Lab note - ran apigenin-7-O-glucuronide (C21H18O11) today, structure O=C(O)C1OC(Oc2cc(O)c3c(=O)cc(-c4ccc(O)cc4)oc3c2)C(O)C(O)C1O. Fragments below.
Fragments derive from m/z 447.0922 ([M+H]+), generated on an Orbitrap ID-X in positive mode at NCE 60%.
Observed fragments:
{"peak_mz": [271.0598,153.0181,119.0491],
 "rel": [999,78,31]}
